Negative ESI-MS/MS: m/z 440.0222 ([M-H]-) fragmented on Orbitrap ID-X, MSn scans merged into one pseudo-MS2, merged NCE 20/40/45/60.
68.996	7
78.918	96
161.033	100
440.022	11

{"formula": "C18H15BrF3N3O2", "fragments": "161.033 C6H4F3N2-, 78.918 Br-, 68.996 CF3-", "smiles": "O=C(Cc1ccccc1Br)N1CCN(c2ccnc(C(F)(F)F)c2)C(=O)C1", "name": "4-[2-(2-Bromophenyl)acetyl]-1-[2-(trifluoromethyl)pyridin-4-yl]piperazin-2-one"}
